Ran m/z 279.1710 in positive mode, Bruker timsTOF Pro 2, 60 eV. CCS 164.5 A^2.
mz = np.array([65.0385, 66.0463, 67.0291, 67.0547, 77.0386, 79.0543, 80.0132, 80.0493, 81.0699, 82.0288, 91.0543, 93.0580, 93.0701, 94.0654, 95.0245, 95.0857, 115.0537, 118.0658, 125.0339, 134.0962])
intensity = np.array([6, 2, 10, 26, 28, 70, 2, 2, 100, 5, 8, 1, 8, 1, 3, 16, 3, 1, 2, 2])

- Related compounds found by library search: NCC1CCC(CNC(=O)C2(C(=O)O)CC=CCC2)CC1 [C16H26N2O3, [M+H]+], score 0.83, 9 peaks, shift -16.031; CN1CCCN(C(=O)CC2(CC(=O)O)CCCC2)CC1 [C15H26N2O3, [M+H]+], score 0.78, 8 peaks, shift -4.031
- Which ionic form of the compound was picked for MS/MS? [M+H]+
- Neutral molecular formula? C15H22N2O3
- SMILES: COCc1nocc1C(=O)N1CCCC1C1CCCC1
